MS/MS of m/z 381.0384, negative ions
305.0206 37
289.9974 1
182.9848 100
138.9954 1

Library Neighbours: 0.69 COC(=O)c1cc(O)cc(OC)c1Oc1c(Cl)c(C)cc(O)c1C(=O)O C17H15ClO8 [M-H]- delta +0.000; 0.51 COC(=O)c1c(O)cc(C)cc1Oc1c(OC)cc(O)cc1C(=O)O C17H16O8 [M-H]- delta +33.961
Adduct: [M-H]-
Formula: C17H15ClO8
Precursor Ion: C17H14ClO8-
Fragments: 182.9848 C8H4ClO3-
Rdbe: 10
Class: Benzene and substituted derivatives / Diphenylethers
Np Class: Polyketides / Diphenyl ethers (DPEs) / Fungal DPEs
Groups: carboxylic acid, ester, phenol, methoxy, benzene ring, aryl chloride
Smiles: COC(=O)c1cc(O)cc(OC)c1Oc1cc(C)c(Cl)c(O)c1C(=O)O
Name: Isodihydromaldoxin
Reported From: Aspergillus flavipes
Instrument: Orbitrap ID-X
Collision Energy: 20% (normalized)
